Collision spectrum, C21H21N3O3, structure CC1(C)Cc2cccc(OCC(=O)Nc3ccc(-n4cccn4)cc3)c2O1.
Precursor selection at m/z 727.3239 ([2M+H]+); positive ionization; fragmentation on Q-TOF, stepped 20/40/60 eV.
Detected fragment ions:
masses: [135.044,160.087,172.088,177.092,200.082,201.090,364.166]
heights: [35,126,46,87,54,24,1000]
Collision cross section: 265.9
